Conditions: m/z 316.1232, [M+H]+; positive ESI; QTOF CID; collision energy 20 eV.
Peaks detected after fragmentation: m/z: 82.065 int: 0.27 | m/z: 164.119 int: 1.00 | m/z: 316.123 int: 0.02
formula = C15H17N5OS
smiles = Cc1cnn(C2CN(C(C)c3nnc(-c4cccs4)o3)C2)c1
